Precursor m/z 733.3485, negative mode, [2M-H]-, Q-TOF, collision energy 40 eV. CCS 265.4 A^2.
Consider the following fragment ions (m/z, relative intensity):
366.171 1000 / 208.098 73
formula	C22H25NO4
fragments	366.171 C22H24NO4-; 208.098 C11H14NO3-
smiles	c12ccccc1C(C(=O)NC(C)(CC(=O)O)c1cccc(OC)c1)CCC2
